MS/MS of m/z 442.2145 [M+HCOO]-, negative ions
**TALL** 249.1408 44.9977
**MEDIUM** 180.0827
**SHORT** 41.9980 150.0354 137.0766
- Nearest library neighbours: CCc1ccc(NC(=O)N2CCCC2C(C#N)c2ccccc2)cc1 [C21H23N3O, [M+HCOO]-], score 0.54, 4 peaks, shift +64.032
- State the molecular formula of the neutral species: C23H28FN3O2
- Interpreted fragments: 249.1408 C14H18FN2O-, 180.0827 C10H11FNO-
- Rings/DBs: 11
- Structure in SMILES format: CC1(C(=O)NCc2ccc(F)cc2)CCCN(C(=O)NCCc2ccccc2)C1
- Name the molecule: N3-[(4-FLUOROPHENYL)METHYL]-3-METHYL-N1-(2-PHENYLETHYL)PIPERIDINE-1,3-DICARBOXAMIDE
- Instrument: Orbitrap ID-X
- Collision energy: NCE 60%
